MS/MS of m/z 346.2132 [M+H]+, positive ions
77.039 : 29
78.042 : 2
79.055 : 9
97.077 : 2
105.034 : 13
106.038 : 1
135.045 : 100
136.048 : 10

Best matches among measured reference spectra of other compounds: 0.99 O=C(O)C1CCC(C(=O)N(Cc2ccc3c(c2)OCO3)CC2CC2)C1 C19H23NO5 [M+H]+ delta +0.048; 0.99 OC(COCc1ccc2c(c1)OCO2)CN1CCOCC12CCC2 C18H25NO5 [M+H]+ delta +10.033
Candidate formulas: C12H27N9OS (0.0 ppm), C19H27N3O3 (+2.0 ppm), C13H29F2N3O5 (-4.6 ppm); 27 CHNOPSFCl formulas within 10 ppm
Formula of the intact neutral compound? C19H27N3O3
Q: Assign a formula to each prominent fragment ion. 135.045 C8H7O2+, 105.034 C7H5O+, 77.039 C6H5+
Elucidated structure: CC(NC(=O)CN1CCN(Cc2ccc3c(c2)OCO3)CC1)C1CC1
Which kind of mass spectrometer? Bruker timsTOF Pro 2
Collision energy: 60 eV
Collision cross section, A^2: 184.0
